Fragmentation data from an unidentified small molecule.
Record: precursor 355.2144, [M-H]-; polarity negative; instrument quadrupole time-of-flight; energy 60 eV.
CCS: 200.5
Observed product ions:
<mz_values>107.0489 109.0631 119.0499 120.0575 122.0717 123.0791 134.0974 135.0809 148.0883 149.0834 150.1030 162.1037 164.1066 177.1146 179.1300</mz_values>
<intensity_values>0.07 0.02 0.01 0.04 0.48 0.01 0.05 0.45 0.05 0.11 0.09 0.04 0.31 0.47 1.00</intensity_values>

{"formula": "C20H28N4O2", "groups": "amide; benzene ring; piperidine", "smiles": "CCc1nc(C2CCN(C(=O)COc3ccc(C(C)C)cc3)CC2)n[nH]1"}
